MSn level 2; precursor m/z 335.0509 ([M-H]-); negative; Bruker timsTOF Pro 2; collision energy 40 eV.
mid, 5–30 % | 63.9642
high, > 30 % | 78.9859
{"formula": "C15H13FN2O4S", "rdbe": "10", "smiles": "Cc1cc(-c2noc(-c3ccc(CS(C)(=O)=O)o3)n2)ccc1F"}
